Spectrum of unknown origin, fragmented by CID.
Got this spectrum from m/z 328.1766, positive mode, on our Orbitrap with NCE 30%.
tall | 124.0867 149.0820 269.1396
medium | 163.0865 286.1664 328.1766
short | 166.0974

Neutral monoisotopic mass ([M+H]+): 328.1766 - 1.0073 = 327.1693 Da
Taking C17H21N5O2 from the 14 candidates at 5 ppm (-0.6 ppm error, RDBE 10).
Fragments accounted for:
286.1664 C15H20N5O+, loss of ketene (C2H2O)
269.1396 C15H17N4O+, loss of C2H5NO
163.0865 C9H11N2O+, loss of C8H11N3O
149.0820 C7H9N4+, loss of C10H13NO2
124.0867 C6H10N3+, loss of C11H12N2O2
Bond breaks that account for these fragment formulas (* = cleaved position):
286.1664 *N=C(Nc1ccc(OCC)cc1)Nc1nc(C)cc(C)n1
163.0865 *N=C(*)Nc1ccc(OCC)cc1
149.0820 *N=C(*)Nc1nc(C)cc(C)n1
124.0867 *Nc1nc(C)cc(C)n1
The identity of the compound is CCOc1ccc(NC(=NC(C)=O)Nc2nc(C)cc(C)n2)cc1, formula C17H21N5O2.
